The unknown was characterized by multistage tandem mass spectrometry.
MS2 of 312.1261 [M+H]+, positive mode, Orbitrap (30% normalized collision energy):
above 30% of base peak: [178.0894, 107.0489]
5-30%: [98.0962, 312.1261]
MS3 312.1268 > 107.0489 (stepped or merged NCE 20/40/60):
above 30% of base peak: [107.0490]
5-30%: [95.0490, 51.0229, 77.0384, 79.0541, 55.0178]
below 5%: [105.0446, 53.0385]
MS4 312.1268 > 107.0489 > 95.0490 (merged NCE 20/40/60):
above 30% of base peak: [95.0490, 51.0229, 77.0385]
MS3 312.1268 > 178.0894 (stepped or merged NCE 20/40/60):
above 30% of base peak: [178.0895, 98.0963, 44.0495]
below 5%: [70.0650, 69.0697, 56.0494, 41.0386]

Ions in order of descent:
C15H22NO4S+ -(C8H15NO3S)-> C7H7O+ -(C)-> C6H7O+
C15H22NO4S+ -(C8H6O2)-> C7H16NO2S+
1. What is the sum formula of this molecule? C15H21NO4S
2. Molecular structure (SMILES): c1cc(O)ccc1CC(=O)N1CCCC(S(C)(=O)=O)CC1
